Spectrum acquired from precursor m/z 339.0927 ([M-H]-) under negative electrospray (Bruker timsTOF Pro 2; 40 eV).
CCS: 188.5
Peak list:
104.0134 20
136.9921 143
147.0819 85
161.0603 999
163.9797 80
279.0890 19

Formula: C17H16N4O2S
Groups: amide; nitrile; thioether; benzene ring; imidazole
Smiles: Cc1cc2c(cc1C)C(C(=O)Nc1nc3n(c1C#N)CCS3)CO2
